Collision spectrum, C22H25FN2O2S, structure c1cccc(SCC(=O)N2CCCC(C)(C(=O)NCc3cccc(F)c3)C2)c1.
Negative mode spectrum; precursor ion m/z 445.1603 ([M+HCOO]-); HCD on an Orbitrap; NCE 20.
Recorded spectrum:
S, over 30%: 399.154 [C22H24FN2O2S-],249.140,44.998
M, 5 to 30%: 109.011 [C6H5S-],149.006
